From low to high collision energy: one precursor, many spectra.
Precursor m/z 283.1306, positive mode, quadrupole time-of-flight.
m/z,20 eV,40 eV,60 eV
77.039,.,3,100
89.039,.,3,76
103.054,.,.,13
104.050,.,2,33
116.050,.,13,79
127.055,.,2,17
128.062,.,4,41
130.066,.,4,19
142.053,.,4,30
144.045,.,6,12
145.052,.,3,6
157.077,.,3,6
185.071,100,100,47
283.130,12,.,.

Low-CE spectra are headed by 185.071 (C11H9N2O+); high-CE spectra are headed by 77.039 (C6H5+).
{"adduct": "[M+H]+", "formula": "C14H14N6O", "smiles": "Cc1nn(-c2ccccc2)cc1C(=O)Nc1nncn1C", "name": "3-methyl-N-(4-methyl-4H-1,2,4-triazol-3-yl)-1-phenyl-1H-pyrazole-4-carboxamide"}
